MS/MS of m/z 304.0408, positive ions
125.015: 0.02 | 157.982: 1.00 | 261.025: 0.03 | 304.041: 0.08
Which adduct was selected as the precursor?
[M+H]+
Predicted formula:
C13H10ClN5S
Main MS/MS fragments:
157.982 C6H5ClNS+
Give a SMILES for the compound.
c1c(N)ccc(Sc2nnnn2-c2ccccc2)c1Cl
Which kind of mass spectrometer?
Orbitrap ID-X
CE:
20% (normalized)
